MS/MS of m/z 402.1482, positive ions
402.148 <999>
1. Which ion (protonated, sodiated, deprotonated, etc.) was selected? [M+H]+
2. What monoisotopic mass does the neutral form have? 401.1409
3. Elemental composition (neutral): C20H23N3O4S
4. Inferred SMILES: COc1cc(S(=O)(=O)NC(C)c2ccc(-n3ccnc3)cc2)c(OC)cc1C
5. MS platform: Orbitrap ID-X
6. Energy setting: NCE 20%
